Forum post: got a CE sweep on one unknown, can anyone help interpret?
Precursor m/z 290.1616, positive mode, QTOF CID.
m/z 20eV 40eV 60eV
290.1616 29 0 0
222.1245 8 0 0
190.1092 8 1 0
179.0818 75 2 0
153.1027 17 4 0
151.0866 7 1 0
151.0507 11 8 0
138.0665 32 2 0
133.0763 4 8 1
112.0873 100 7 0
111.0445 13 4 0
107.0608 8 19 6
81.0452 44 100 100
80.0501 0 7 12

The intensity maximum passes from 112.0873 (C5H10N3+) at low energy to 81.0452 (C4H5N2+) at high energy.
{"adduct": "[M+H]+", "fragments": "179.0818 C9H11N2O2+; 153.1027 C8H13N2O+; 151.0507 C7H7N2O2+; 138.0665 C6H8N3O+; 112.0873 C5H10N3+; 111.0445 C6H7O2+; 107.0608 C6H7N2+; 81.0452 C4H5N2+", "formula": "C14H19N5O2", "smiles": "CN(Cc1cc[nH]n1)C(=O)C1CCCOC1c1cn[nH]c1"}
